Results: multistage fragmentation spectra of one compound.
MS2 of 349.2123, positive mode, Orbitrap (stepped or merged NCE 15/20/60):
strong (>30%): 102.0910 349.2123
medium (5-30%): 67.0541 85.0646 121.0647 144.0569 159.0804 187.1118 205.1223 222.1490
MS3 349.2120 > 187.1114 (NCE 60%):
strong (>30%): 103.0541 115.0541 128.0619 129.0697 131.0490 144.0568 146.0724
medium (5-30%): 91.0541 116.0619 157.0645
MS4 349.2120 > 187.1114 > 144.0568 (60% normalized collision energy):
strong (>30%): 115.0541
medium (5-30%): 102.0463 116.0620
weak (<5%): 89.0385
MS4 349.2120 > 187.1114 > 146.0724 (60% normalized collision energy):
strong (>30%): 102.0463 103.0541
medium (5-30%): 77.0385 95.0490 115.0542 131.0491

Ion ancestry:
C19H29N2O4+ -(C6H14N2O3)-> C13H15O+ -(C3H7)-> C10H8O+
C19H29N2O4+ -(C6H14N2O3)-> C13H15O+ -(C3H5)-> C10H10O+
1. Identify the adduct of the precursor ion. [M+H]+
2. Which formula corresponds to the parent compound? C19H28N2O4
3. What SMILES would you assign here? COc1ccc(C2(CNC(=O)NC3CCOCC3)CCOCC2)cc1
